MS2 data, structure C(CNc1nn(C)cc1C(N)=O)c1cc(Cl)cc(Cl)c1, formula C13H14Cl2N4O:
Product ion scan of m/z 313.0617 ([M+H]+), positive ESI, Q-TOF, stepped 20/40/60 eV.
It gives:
81.0460 2 C4H5N2+
102.0474 3 C8H6+
108.0566 5
136.0082 4 C8H5Cl+
136.0514 18 C6H6N3O+
137.0161 3 C8H6Cl+
153.0759 3 C6H9N4O+
158.9769 7 C7H5Cl2+
170.9773 2 C8H5Cl2+
202.0301 5
232.0643 3 C12H11ClN3+
242.0492 3
243.0560 3 C13H10ClN3+
250.0174 3
268.0412 9 C12H12Cl2N3+
278.0259 58 C13H10Cl2N3+
296.0365 100 C13H12Cl2N3O+
313.0628 25 C13H15Cl2N4O+
